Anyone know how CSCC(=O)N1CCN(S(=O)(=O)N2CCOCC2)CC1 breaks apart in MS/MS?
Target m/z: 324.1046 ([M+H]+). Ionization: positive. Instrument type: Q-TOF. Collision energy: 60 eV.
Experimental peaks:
<mz>61.011 68.049 70.065 83.061 85.076 86.060 88.076 97.076 99.092 100.076 130.032 149.039</mz>
<relInt>3 9 26 88 94 13 100 8 8 6 10 28</relInt>
<ion>"C2H5S+" "C4H6N+" "C4H8N+" "C4H7N2+" "C4H9N2+" "C4H8NO+" "C4H10NO+" "C5H9N2+" "C5H11N2+" "C5H10NO+" "C5H8NOS+" "C4H9N2O2S+"</ion>
CCS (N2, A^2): 166.5
